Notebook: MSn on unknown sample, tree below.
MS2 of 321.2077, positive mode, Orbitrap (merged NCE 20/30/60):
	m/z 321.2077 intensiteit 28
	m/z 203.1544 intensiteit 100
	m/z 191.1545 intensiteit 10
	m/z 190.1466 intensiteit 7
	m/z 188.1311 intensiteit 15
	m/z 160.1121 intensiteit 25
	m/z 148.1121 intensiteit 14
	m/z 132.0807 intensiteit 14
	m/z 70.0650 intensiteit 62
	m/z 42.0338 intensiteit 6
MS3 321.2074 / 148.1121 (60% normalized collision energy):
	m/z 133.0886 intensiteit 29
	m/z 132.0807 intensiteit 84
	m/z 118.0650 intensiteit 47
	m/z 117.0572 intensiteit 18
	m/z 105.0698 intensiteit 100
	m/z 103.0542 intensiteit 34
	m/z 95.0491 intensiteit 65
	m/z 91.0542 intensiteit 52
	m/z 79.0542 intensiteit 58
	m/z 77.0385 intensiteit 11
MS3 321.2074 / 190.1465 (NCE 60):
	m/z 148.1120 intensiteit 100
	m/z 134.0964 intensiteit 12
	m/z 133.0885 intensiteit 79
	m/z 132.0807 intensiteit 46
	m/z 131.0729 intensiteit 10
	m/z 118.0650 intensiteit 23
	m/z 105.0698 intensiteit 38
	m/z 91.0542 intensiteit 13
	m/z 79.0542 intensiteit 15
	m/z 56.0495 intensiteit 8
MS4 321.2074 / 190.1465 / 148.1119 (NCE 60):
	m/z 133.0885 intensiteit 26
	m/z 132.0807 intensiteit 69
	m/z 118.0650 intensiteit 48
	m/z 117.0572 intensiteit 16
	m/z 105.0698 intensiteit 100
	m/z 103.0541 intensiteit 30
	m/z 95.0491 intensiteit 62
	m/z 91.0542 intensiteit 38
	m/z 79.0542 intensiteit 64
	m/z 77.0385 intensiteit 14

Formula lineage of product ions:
C20H25N4+, minus C10H11N3 gives C10H14N+
C20H25N4+, minus C8H7N2 gives C12H18N2+, minus C2H4N gives C10H14N+
The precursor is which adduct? [M+H]+. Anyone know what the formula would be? C20H24N4. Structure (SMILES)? Cc1ccc(N2CCN(Cc3nc4ccccc4[nH]3)CC2)cc1C.
